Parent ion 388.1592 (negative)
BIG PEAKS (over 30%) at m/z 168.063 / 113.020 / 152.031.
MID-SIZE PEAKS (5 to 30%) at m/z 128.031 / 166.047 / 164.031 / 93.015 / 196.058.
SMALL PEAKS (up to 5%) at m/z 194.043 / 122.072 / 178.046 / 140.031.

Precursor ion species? [M-H]-
Formula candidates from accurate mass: C19H21F2N5O2 (+0.4 ppm), C12H27N3O11 (+4.9 ppm), C17H29ClN3O3P (+7.6 ppm), C24H21F2N3 (-10.0 ppm); 86 CHNOPSFCl formulas within 10 ppm
Top-ranked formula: C19H21F2N5O2
Assign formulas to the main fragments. 196.058 C10H8F2NO-, 168.063 C9H8F2N-, 166.047 C9H6F2N-, 164.031 C9H4F2N-, 152.031 C8H4F2N-, 128.031 C6H4F2N-, 113.020 C6H3F2-, 93.015 C6H2F-
What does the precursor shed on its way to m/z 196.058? C9H12N4O
Identify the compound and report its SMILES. CC(NC(=O)C1CCN(c2ccc(F)c(F)c2)C1=O)c1nnc2n1CCCC2
Which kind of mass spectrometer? Bruker timsTOF Pro 2
Which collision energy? 60 eV
Collision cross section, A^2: 194.9
